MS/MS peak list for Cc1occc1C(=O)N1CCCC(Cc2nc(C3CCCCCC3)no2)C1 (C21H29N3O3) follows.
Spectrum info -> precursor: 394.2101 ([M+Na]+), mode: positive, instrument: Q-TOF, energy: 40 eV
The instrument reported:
intense [over 30%]: [298.1150 [C14H17N3NaO3+]]
moderate [5 to 30%]: [89.0594	255.1127	298.1227	299.1347	394.2110 [C21H29N3NaO3+]]
faint [up to 5%]: [85.1014 [C6H13+]	248.1030 [C12H14N3O3+]	299.1040	299.1108	321.1103	323.1791]
